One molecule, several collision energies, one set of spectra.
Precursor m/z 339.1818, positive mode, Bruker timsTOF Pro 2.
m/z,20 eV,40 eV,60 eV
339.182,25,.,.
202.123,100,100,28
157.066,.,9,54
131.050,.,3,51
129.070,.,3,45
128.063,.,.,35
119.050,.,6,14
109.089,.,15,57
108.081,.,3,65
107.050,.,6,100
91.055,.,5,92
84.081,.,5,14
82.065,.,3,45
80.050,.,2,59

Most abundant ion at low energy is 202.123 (C13H16NO+); at high energy it is 107.050 (C7H7O+).
Anyone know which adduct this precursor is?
[M+H]+
What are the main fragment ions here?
202.123 C13H16NO+, 157.066 C11H9O+, 131.050 C9H7O+, 129.070 C10H9+, 128.063 C10H8+, 119.050 C8H7O+, 109.089 C7H11N+, 108.081 C7H10N+
So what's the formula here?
C19H22N4O2
Candidate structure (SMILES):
c1cccc2c1OC1(C=C2)CCCN(C(=O)NCCc2cn[nH]c2)C1
Compound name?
N-[2-(1H-pyrazol-4-yl)ethyl]spiro[chromene-2,3'-piperidine]-1'-carboxamide
